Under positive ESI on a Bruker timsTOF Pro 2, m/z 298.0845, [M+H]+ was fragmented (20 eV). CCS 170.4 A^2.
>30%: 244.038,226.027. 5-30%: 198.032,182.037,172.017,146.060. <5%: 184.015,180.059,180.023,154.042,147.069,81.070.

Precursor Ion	C14H17ClNO4+
Formula	C14H16ClNO4
Rdbe	7
Smiles	CC(OCC1CC1)C(=O)Nc1ccc(Cl)c(C(=O)O)c1
